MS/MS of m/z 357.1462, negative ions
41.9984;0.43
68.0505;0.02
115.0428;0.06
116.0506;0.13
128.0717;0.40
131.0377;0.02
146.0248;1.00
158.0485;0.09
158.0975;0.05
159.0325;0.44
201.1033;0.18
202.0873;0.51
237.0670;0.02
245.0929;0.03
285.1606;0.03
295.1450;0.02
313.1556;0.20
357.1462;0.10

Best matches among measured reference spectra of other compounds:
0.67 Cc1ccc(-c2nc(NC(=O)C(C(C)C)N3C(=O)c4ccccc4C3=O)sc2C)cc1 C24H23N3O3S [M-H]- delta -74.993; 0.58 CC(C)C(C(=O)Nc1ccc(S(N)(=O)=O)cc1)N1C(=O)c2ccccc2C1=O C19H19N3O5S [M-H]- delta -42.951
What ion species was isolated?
[M-H]-
Neutral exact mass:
358.1529
Formula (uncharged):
C19H22N2O5
Are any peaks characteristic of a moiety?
41.9984 = cyanate
Proposed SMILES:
c12ccccc1C(=O)N(C(C(=O)N1CCC(C)(C(=O)O)C1)C(C)C)C2=O
Instrument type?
Orbitrap ID-X, MSn scans merged into one pseudo-MS2
Energy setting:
NCE 20/30/40/60 merged
